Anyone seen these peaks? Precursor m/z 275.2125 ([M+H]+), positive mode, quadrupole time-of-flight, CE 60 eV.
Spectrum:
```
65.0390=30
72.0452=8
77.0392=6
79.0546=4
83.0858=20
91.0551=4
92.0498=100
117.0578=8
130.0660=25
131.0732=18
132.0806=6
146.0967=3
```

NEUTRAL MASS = 274.2045
PRECURSOR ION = C17H27N2O+
FRAGMENTS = 131.0732 C9H9N+; 130.0660 C9H8N+; 92.0498 C6H6N+; 83.0858 C6H11+; 65.0390 C5H5+
DIAGNOSTIC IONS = 77.0392 = phenyl
FORMULA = C17H26N2O
RDBE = 6
GROUPS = amide; aniline nitrogen; benzene ring
SMILES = CCN(CC)C(=O)c1cccc(NC2CCCCC2)c1
NAME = 3-(cyclohexylamino)-N,N-diethylbenzamide
